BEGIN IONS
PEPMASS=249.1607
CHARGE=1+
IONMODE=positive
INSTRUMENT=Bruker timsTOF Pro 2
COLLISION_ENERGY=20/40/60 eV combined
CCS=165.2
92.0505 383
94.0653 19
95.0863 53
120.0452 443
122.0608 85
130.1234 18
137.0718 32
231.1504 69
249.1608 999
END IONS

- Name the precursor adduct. [M+H]+
- What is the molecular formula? C14H20N2O2
- What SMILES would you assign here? Cc1ncccc1C(=O)NCC1CCC(C)(C)O1
